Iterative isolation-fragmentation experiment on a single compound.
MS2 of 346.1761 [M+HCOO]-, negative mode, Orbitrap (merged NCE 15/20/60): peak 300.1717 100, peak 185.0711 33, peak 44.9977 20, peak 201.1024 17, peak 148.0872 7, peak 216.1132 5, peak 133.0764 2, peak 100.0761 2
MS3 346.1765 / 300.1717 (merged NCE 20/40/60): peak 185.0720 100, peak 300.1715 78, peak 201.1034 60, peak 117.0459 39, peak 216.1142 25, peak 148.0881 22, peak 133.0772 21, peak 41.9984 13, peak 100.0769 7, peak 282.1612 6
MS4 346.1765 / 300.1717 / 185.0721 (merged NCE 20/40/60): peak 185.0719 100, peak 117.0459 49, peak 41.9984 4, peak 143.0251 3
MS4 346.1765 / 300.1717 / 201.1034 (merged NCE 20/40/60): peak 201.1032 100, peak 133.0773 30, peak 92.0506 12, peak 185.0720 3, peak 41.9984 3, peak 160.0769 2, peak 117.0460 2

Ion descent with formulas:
C18H24N3O4-, minus CH2O2 gives C17H22N3O2-, minus C6H13NO gives C11H9N2O-
C18H24N3O4-, minus CH2O2 gives C17H22N3O2-, minus C5H9NO gives C12H13N2O-
- Write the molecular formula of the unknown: C17H23N3O2
- Molecular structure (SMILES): O=C(Nc1cccc(C(C)=NNC(=O)CCCC)c1)C1CC1
